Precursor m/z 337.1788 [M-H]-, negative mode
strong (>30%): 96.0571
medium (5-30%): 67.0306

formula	C18H22N6O
smiles	O=C(NCc1cc[nH]n1)NCc1nccn1CCCc1ccccc1
name	1-{[1-(3-phenylpropyl)-1H-imidazol-2-yl]methyl}-3-[(1H-pyrazol-3-yl)methyl]urea
instrument	Bruker timsTOF Pro 2
collision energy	40 eV
ccs	181.6
